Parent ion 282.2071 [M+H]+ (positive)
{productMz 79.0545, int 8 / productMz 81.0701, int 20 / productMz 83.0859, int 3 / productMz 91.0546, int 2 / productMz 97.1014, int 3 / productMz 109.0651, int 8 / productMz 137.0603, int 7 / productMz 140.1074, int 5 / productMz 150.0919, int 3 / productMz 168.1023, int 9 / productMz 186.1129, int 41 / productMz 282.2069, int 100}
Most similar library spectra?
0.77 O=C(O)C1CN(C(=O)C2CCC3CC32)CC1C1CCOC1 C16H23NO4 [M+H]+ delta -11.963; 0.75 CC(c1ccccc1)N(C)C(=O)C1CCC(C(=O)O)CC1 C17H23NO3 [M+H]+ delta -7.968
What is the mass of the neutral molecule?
281.1991
Which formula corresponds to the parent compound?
C16H27NO3
Formula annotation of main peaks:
186.1129 C9H16NO3+; 168.1023 C9H14NO2+; 81.0701 C6H9+
What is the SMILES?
CN(C(=O)C1CCC(C(=O)O)CC1)C1CCC(C)(C)C1
Which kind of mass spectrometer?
Bruker timsTOF Pro 2
Which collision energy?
20/40/60 eV combined
CCS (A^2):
173.8
